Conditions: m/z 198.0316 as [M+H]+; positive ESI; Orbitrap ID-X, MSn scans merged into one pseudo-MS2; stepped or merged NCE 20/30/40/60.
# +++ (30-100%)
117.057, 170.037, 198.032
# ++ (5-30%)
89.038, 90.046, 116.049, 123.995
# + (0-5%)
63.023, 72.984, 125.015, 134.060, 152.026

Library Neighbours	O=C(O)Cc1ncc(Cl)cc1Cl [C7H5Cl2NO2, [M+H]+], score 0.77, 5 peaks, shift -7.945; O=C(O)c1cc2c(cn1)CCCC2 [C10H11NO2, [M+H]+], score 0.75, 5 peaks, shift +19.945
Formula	C9H8ClNO2
Neutral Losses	CO (carbon monoxide) to 170.037
Rdbe	6
Smiles	O=C(O)c1cc(C2CC2)c(Cl)cn1
